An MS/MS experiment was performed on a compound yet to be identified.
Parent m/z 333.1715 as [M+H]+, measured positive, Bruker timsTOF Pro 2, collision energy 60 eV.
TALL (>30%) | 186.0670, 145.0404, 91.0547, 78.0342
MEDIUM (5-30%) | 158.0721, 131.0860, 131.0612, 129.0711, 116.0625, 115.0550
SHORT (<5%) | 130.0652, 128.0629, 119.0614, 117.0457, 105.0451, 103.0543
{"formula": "C20H20N4O", "name": "1-methyl-2-[5-methyl-1-(pyridin-2-yl)-1H-pyrazole-4-carbonyl]-1,2,3,4-tetrahydroisoquinoline", "smiles": "Cc1c(C(=O)N2CCc3ccccc3C2C)cnn1-c1ccccn1"}
